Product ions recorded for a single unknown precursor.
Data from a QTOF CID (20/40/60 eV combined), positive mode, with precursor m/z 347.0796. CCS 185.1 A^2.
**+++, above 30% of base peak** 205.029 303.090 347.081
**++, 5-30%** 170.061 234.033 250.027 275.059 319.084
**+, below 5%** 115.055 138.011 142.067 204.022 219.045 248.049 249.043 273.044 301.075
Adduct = [M+Na]+
Neutral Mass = 324.0892
Fragments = 319.084 C12H16N4NaO3S+; 303.090 C12H16N4NaO2S+; 275.059 C12H11N4O2S+
Neutral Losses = CO (carbon monoxide) to 319.084, CO2 (carbon dioxide) to 303.090
Formula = C13H16N4O4S
Smiles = Cc1nc(S(=O)(=O)NCCc2cccc(C(=O)O)n2)cn1C
